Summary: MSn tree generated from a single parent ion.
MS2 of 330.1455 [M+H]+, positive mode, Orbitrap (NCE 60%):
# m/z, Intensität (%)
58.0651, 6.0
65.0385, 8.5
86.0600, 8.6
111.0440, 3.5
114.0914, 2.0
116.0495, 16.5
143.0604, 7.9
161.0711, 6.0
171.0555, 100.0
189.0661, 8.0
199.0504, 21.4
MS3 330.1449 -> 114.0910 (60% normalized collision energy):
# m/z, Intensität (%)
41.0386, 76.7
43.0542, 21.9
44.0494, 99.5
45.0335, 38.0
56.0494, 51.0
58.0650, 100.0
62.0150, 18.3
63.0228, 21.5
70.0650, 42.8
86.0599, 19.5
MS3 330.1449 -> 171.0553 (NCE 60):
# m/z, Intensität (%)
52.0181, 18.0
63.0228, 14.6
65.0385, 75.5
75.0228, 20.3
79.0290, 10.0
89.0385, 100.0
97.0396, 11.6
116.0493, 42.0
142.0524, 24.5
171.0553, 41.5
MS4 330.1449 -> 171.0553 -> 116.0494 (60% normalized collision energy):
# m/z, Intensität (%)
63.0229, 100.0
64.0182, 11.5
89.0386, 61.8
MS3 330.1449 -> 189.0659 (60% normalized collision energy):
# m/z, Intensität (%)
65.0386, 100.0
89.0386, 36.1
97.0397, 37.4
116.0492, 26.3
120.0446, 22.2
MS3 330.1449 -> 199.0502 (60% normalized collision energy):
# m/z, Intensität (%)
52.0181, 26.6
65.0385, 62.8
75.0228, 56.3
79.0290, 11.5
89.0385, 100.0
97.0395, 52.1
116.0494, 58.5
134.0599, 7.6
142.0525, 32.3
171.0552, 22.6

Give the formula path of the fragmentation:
C17H20N3O4+ -(C11H8N2O3)-> C6H12NO+
C17H20N3O4+ -(C7H13NO3)-> C10H7N2O+ -(C2HNO)-> C8H6N+
C17H20N3O4+ -(C6H13NO2)-> C11H7N2O2+
What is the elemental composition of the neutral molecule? C17H19N3O4. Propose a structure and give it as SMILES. O=C(c1cccc(Oc2cnccn2)c1)N1CCOCC1CCO.
